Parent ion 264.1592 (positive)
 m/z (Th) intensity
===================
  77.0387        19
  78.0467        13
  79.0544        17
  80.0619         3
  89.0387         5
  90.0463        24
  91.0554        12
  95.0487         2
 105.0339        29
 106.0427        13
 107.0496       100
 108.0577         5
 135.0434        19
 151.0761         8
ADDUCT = [M+H]+
CANDIDATE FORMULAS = C13H23F2NS (0.0 ppm), C15H21NO3 (-0.8 ppm), C10H22ClN5O (+2.4 ppm), C9H22N5O2P (+3.1 ppm); 9 CHNOPSFCl formulas within 10 ppm
FORMULA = C15H21NO3
PRECURSOR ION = C15H22NO3+
SMILES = COc1ccc(CNC(=O)C2CC2(C)C)cc1OC
NAME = (1S)-N-[(3,4-dimethoxyphenyl)methyl]-2,2-dimethylcyclopropane-1-carboxamide
INSTRUMENT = Bruker timsTOF Pro 2
COLLISION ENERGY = 60 eV
CCS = 164.4
